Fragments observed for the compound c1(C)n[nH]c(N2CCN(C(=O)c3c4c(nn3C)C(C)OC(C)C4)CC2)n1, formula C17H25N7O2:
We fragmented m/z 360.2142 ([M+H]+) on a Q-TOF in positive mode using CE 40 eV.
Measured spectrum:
**s, > 30 %** 149.072
**m, 5–30 %** 121.077, 175.087, 177.103, 193.098
**w, ≤ 5 %** 147.092, 151.084, 165.101
